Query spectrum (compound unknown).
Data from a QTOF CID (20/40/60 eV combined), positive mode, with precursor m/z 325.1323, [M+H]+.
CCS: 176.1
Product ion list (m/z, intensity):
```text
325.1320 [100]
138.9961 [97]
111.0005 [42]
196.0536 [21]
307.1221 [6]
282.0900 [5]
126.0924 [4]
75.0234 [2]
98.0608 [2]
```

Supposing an [M+H]+ ion, M works out to 325.1323 - 1.0073 = 324.1250 Da.
Accurate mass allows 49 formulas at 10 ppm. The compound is C16H21ClN2O3 (+2.9 ppm, 7 rings plus double bonds).
The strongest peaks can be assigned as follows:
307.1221 C16H20ClN2O2+, loss of water (H2O)
282.0900 C14H17ClNO3+, loss of C2H5N
196.0536 C10H11ClNO+, loss of C6H11NO2
138.9961 C7H4ClO+, loss of C9H18N2O2
126.0924 C7H12NO+, loss of C9H10ClNO2
111.0005 C6H4Cl+, loss of C10H18N2O3
The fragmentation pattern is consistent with C(CC(=O)O)CN1CCCN(C(=O)c2ccc(Cl)cc2)CC1, formula C16H21ClN2O3.
